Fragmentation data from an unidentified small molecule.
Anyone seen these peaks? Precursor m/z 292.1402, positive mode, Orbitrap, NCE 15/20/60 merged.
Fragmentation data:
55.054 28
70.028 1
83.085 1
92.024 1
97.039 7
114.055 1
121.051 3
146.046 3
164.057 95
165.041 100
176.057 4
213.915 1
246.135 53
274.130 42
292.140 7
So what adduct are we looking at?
[M+H]+
What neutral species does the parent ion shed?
H2O (water) to 274.130, CH2O2 (formic acid (or H2O + CO)) to 246.135
Formula:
C13H17N5O3
SMILES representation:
CCC(CC)(CNC(=O)c1nc2ncccn2n1)C(=O)O
